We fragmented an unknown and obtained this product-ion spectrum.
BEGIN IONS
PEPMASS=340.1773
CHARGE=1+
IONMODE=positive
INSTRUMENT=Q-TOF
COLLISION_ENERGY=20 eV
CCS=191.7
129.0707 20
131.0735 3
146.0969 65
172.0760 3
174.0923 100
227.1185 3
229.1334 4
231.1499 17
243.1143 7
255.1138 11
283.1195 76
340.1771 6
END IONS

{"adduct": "[M+H]+", "formula": "C18H21N5O2", "smiles": "Cc1n[nH]nc1C(=O)N(Cc1ccc(C(=O)NC2CC2)cc1)C1CC1"}
